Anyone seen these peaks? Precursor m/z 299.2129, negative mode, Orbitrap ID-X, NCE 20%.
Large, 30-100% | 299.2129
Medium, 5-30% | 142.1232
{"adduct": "[M-H]-", "formula": "C19H28N2O", "precursor_ion": "C19H27N2O-", "smiles": "CCCC(CCC)C(=O)NCCc1c[nH]c2ccc(C)cc12"}
